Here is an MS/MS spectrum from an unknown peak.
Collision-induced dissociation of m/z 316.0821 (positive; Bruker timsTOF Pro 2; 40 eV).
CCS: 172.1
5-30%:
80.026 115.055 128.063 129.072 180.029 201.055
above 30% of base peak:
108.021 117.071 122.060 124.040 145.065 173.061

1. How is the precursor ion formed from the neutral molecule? [M+H-NH3]+
2. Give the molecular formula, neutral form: C16H16N2O6
3. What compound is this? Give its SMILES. NC(=O)CC(NC(=O)c1ccc(COc2ccccc2)o1)C(=O)O
